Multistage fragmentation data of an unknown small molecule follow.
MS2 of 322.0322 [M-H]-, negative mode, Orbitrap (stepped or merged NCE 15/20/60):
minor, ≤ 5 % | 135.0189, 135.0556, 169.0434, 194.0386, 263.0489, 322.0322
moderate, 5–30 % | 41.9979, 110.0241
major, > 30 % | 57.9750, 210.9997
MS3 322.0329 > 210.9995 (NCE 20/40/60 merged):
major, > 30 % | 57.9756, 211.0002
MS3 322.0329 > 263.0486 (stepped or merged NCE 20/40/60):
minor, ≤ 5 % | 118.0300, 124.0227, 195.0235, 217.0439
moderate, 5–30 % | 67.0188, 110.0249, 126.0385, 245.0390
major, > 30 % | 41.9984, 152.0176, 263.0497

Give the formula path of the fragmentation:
C13H12N3O3S2- -(C5H5NO2)-> C8H7N2OS2-
C13H12N3O3S2- -(CHNS)-> C12H11N2O3S-
- Formula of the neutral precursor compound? C13H13N3O3S2
- Give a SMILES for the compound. Cc1sc(NC(=S)NC(=O)c2ccco2)c(C(N)=O)c1C
- Proper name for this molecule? N-[(3-carbamoyl-4,5-dimethylthiophen-2-yl)carbamothioyl]furan-2-carboxamide
